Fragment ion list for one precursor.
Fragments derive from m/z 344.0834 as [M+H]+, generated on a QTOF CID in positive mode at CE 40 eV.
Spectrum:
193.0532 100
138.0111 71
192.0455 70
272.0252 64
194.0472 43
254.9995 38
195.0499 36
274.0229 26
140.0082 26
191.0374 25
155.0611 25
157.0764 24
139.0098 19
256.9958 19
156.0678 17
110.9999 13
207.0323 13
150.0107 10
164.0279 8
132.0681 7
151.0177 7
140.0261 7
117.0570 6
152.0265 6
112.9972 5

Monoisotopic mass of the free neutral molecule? 343.0757
Deduce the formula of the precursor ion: C14H19ClN3O3S+
Write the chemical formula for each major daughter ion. 272.0252 C10H11ClN3O2S+; 254.9995 C10H8ClN2O2S+; 193.0532 C10H10ClN2+; 191.0374 C10H8ClN2+; 155.0611 C10H7N2+
Assignment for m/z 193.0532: C10H10ClN2+
Anyone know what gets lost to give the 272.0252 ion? C4H8O
Deduce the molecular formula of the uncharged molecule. C14H18ClN3O3S
How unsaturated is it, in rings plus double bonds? 7
Substructures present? alcohol, sulfonamide, benzene ring, pyrazole, aryl chloride
Give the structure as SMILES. CCC(CO)NS(=O)(=O)c1cnn(-c2ccccc2Cl)c1C
